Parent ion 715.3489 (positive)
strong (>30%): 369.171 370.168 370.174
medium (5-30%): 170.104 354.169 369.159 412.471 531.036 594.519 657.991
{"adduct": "[2M+Na]+", "formula": "C21H22N4O", "instrument": "Bruker timsTOF Pro 2", "collision_energy": "60 eV", "ccs": "255.2"}
